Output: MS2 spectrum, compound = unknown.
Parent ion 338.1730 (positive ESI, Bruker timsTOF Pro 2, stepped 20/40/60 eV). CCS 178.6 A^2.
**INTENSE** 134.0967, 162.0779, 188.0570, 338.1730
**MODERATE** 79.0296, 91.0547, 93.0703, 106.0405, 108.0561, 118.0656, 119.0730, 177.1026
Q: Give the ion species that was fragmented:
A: [M+H]+
Q: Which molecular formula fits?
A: C17H19N7O
Q: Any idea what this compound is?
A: 1-{[3-(dimethylamino)phenyl]methyl}-3-[1-(pyrimidin-2-yl)-1H-pyrazol-4-yl]urea
Q: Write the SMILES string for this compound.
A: N(C(=O)NCc1cccc(N(C)C)c1)c1cnn(-c2ncccn2)c1
